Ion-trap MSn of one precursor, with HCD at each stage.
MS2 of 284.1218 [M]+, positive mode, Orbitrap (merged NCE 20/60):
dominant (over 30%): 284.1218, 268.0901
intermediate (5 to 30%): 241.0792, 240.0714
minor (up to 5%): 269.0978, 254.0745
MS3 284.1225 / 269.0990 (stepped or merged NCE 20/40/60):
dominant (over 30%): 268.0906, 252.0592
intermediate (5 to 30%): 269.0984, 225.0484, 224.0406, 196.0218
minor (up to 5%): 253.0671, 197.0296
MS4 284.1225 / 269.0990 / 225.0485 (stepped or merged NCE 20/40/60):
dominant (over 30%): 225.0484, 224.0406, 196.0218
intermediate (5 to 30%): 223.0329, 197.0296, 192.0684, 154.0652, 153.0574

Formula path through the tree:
C16H18N3S+, minus CH3 gives C15H15N3S+, minus C2H6N gives C13H9N2S+
formula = C16H18N3S+
class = Organoheterocyclic compounds / Benzothiazines
smiles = CN(C)c1ccc2nc3ccc(=[N+](C)C)cc-3sc2c1
name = 3-N,3-N,7-N,7-N-tetramethylphenothiazin-5-ium-3,7-diamine
